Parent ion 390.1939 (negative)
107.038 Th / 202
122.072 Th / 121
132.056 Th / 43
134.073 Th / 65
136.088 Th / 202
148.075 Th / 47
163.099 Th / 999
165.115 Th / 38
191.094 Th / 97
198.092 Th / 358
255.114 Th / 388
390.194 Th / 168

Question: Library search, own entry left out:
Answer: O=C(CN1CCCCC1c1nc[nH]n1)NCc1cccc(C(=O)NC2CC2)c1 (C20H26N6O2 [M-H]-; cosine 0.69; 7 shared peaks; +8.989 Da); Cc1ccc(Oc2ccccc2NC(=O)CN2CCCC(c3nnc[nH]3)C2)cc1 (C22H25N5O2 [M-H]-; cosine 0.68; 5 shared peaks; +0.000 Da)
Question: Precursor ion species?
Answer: [M-H]-
Question: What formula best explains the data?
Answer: C22H25N5O2
Question: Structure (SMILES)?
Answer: Cc1cccc(Oc2ccc(NC(=O)CN3CCCC(c4nnc[nH]4)C3)cc2)c1
Question: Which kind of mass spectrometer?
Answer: Bruker timsTOF Pro 2
Question: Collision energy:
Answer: 40 eV
Question: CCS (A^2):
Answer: 205.8
